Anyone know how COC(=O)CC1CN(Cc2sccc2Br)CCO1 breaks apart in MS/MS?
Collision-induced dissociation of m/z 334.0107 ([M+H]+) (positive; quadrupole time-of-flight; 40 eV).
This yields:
96.0028/58 174.9217/789 176.9198/999
Collision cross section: 160.8
